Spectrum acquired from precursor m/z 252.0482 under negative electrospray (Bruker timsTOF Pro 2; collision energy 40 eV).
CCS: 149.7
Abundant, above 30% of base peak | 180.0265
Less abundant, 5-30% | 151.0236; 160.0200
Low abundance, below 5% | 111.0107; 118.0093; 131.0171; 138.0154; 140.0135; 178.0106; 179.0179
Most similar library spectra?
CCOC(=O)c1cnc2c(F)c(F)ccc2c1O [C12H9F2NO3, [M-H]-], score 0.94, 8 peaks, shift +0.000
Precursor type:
[M-H]-
Anyone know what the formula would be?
C12H9F2NO3
Anyone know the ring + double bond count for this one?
8
Please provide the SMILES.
CCOC(=O)c1cnc2c(F)cc(F)cc2c1O
